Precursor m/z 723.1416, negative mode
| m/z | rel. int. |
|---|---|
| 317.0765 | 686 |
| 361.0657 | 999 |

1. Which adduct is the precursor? [2M-H]-
2. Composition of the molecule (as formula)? C17H15FN2O4S
3. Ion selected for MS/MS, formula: C34H29F2N4O8S2-
4. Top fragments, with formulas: 317.0765 C16H14FN2O2S-
5. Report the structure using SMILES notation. CN(C(=O)c1ccc(C(=O)O)s1)C1CCN(c2ccccc2F)C1=O
6. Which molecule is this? 5-{[1-(2-fluorophenyl)-2-oxopyrrolidin-3-yl](methyl)carbamoyl}thiophene-2-carboxylic acid
7. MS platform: Bruker timsTOF Pro 2
8. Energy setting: 20 eV
9. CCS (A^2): 247.5
